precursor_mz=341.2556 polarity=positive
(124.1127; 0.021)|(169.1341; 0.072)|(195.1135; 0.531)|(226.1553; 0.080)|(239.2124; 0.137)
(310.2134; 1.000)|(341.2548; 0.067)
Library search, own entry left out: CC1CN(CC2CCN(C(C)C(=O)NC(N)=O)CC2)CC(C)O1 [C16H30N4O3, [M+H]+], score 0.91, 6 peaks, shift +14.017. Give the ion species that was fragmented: [M+H]+. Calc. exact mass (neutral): 340.2474. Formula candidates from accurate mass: C17H32N4O3 (+2.6 ppm), C15H29FN8 (-4.7 ppm), C12H33ClN8O (+5.1 ppm), C11H33N8O2P (+5.6 ppm), C12H30F2N8O (-8.1 ppm); 13 CHNOPSFCl formulas within 10 ppm. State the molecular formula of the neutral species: C17H32N4O3. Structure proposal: CNC(=O)NC(=O)C(C)N1CCC(CN2CC(C)OC(C)C2)CC1. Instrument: Bruker timsTOF Pro 2. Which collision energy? 20 eV. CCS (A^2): 181.6.
